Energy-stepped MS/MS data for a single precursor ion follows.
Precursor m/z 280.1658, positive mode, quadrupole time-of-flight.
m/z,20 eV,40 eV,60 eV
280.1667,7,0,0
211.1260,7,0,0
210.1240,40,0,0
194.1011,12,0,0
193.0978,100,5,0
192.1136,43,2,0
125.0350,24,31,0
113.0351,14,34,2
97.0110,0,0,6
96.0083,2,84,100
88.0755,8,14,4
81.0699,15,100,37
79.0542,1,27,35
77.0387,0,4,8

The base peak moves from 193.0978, C10H13N2O2+, at the lowest energy to 96.0083, C4H2NO2+, at the highest.
Q: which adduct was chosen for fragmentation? [M+H]+. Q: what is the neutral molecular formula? C14H21N3O3. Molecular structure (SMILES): CCCC(=O)NC1(CNC(=O)c2ccon2)CCCC1. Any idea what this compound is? N-[(1-butanamidocyclopentyl)methyl]-1,2-oxazole-3-carboxamide.
